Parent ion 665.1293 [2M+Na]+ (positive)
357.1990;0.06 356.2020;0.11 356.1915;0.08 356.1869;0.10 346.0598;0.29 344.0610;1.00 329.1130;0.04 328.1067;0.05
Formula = C15H16ClN3OS
Rdbe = 9
Instrument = Bruker timsTOF Pro 2
Collision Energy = 20 eV
Ccs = 257.0
